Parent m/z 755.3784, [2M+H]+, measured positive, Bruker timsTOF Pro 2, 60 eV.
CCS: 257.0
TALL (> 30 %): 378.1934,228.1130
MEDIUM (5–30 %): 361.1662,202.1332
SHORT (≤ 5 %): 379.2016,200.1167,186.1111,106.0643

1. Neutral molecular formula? C21H23N5O2
2. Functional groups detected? amide, urea, benzene ring, piperidine, imidazole
3. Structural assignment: NC(=O)c1ccc(CNC(=O)N2CCC(c3nc4ccccc4[nH]3)CC2)cc1
4. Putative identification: 4-(1H-1,3-benzodiazol-2-yl)-N-[(4-carbamoylphenyl)methyl]piperidine-1-carboxamide
